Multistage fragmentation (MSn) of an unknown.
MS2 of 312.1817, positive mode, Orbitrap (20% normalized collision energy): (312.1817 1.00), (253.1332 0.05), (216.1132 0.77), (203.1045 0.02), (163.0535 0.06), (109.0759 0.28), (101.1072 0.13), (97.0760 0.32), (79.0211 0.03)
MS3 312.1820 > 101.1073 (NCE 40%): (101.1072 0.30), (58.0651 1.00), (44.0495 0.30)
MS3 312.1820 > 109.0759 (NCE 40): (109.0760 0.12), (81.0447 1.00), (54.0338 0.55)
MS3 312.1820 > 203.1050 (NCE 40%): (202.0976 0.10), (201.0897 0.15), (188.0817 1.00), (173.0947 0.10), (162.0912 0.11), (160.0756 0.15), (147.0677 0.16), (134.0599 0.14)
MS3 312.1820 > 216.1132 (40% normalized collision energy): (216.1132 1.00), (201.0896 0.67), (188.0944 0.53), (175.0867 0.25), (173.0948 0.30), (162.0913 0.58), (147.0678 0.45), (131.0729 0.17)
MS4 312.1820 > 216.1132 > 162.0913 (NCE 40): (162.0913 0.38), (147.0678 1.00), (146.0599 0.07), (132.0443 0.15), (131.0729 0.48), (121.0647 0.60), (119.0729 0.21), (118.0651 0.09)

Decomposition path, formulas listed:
C17H22N5O+ -(C11H13N3O)-> C6H9N2+
C17H22N5O+ -(C6H9N2)-> C11H13N3O+
C17H22N5O+ -(C5H8N2)-> C12H14N3O+ -(C2H2N2)-> C10H12NO+
{"adduct": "[M+H]+", "formula": "C17H21N5O", "smiles": "CCn1ccnc1CNc1ncc(-c2ccc(OC)cc2)n1C"}
